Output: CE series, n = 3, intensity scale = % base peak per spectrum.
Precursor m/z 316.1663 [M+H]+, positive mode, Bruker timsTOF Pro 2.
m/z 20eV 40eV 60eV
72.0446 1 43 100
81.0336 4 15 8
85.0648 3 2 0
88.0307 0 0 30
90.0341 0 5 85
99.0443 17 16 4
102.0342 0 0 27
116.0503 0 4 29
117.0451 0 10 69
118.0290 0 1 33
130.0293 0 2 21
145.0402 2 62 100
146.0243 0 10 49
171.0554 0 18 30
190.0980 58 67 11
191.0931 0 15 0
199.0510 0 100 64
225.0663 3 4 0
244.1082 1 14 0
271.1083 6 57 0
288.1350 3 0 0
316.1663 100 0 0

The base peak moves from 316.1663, C17H22N3O3+, at the lowest energy to 145.0402, C8H5N2O+, at the highest.
What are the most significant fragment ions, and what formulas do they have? 271.1083 C15H15N2O3+, 244.1082 C13H14N3O2+, 199.0510 C11H7N2O2+, 190.0980 C10H12N3O+, 171.0554 C10H7N2O+, 145.0402 C8H5N2O+, 130.0293 C8H4NO+, 117.0451 C7H5N2+. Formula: C17H21N3O3. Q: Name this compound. 3-[5-(3-ethoxycyclobutyl)-1,2,4-oxadiazol-3-yl]-N,N-dimethylbenzamide. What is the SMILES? CCOC1CC(c2nc(-c3cccc(C(=O)N(C)C)c3)no2)C1.
